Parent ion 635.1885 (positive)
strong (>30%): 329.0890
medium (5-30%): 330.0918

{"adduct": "[2M+Na]+", "formula": "C13H14F4N2O2", "rdbe": "6", "instrument": "Bruker timsTOF Pro 2", "collision_energy": "40 eV", "ccs": "225.2"}
